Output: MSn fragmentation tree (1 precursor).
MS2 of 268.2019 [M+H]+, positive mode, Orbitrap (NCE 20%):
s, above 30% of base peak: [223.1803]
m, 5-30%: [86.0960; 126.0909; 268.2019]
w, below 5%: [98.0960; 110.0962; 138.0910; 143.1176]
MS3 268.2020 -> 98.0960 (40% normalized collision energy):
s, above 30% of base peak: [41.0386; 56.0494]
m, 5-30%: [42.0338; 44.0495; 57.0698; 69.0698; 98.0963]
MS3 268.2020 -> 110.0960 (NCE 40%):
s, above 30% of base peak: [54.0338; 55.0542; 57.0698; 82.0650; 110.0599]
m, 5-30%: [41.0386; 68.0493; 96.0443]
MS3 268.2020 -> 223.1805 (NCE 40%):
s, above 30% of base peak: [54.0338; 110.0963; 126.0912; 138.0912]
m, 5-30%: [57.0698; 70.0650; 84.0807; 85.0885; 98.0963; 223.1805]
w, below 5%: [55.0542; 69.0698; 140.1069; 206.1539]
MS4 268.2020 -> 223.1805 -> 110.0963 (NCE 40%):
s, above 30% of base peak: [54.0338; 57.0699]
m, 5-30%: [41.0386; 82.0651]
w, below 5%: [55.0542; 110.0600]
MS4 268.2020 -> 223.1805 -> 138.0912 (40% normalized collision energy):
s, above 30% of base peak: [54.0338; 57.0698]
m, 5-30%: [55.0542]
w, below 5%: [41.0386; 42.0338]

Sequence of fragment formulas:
C14H26N3O2+ -(C8H14N2O2)-> C6H12N+
C14H26N3O2+ -(C7H14N2O2)-> C7H12N+
C14H26N3O2+ -(CH3NO)-> C13H23N2O+ -(C6H11NO)-> C7H12N+
C14H26N3O2+ -(CH3NO)-> C13H23N2O+ -(C5H11N)-> C8H12NO+
So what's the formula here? C14H25N3O2
Predicted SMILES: n1c(C(C)(C)C)coc1CNC(C)(C(N)=O)C(C)C
